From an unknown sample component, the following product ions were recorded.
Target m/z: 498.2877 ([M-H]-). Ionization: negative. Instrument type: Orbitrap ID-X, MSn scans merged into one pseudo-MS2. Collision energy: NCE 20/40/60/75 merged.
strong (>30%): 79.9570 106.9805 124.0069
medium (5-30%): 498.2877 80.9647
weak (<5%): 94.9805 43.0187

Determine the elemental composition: C26H45NO6S. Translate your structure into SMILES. CC(CCC(=O)NCCS(=O)(=O)O)C1CCC2C3C(O)CC4CC(O)CCC4(C)C3CCC12C.
